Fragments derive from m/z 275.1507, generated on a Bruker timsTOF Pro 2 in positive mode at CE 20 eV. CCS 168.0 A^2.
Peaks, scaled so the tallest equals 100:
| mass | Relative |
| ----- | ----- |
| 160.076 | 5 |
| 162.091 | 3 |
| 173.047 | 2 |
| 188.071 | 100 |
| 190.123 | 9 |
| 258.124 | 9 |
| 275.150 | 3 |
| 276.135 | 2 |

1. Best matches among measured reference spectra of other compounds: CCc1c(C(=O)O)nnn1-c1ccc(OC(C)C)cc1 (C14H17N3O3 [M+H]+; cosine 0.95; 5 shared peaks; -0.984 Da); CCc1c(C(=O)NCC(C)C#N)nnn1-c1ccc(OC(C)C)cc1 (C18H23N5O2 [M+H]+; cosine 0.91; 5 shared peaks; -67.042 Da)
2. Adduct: [M+H]+
3. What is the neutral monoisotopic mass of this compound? 274.1430
4. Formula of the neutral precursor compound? C14H18N4O2
5. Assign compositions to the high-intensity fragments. 258.124 C14H16N3O2+
6. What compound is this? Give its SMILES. CCc1c(C(N)=O)nnn1-c1ccc(OC(C)C)cc1
7. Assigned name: 5-ethyl-1-[4-(propan-2-yloxy)phenyl]-1H-1,2,3-triazole-4-carboxamide
